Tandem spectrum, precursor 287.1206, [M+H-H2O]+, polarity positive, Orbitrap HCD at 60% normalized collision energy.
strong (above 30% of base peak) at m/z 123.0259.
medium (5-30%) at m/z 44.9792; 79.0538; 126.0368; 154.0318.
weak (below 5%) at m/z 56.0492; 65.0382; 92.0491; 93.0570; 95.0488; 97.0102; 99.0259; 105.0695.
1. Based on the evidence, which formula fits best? C16H20N2O2S
2. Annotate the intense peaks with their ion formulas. 154.0318 C7H8NOS+, 126.0368 C6H8NS+, 123.0259 C7H7S+, 105.0695 C8H9+, 79.0538 C6H7+
3. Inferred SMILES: O=C(NCCc1ccccc1)NCCC(O)c1ccsc1
